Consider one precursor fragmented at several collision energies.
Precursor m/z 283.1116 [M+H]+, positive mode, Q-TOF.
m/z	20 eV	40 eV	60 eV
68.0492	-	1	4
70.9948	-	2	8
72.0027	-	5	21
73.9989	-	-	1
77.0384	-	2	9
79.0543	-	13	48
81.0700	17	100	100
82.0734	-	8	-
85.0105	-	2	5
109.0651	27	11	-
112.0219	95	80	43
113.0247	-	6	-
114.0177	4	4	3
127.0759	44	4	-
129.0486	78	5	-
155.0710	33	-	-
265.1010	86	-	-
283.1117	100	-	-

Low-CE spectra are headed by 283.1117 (C13H19N2O3S+); high-CE spectra are headed by 81.0700 (C6H9+).
fragments: 265.1010 C13H17N2O2S+, 155.0710 C8H11O3+, 129.0486 C5H9N2S+, 127.0759 C7H11O2+, 112.0219 C5H6NS+, 109.0651 C7H9O+, 81.0700 C6H9+, 79.0543 C6H7+
formula: C13H18N2O3S
smiles: Cc1csc(CNC(=O)C2CCCC(C(=O)O)C2)n1
name: 3-{[(4-methyl-1,3-thiazol-2-yl)methyl]carbamoyl}cyclohexane-1-carboxylic acid
